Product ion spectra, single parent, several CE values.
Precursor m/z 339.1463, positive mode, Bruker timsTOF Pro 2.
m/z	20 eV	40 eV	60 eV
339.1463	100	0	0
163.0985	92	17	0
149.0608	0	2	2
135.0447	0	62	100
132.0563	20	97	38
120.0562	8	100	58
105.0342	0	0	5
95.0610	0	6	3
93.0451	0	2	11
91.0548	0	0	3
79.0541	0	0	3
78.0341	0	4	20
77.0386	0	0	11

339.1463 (C18H19N4O3+) dominates at low energy and 135.0447 (C8H7O2+) at high energy.
adduct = [M+H]+
fragments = 163.0985 C8H11N4+; 135.0447 C8H7O2+; 132.0563 C7H6N3+; 120.0562 C6H6N3+; 78.0341 C5H4N+; 77.0386 C6H5+
formula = C18H18N4O3
name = 3-(1,3-dioxaindan-5-yl)-N-methyl-N-({[1,2,4]triazolo[4,3-a]pyridin-3-yl}methyl)propanamide
smiles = CN(Cc1nnc2ccccn12)C(=O)CCc1ccc2c(c1)OCO2
